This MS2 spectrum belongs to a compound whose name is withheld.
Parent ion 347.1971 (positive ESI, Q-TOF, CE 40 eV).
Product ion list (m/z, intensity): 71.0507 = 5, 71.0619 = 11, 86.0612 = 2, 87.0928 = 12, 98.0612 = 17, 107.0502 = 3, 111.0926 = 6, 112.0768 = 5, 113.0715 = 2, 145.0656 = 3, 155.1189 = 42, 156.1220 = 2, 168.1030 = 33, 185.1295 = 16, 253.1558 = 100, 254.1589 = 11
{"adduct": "[M+H]+", "formula": "C19H26N2O4", "smiles": "O=C(CCCOc1ccccc1)N1CCN(C(=O)C2CCCO2)CC1"}
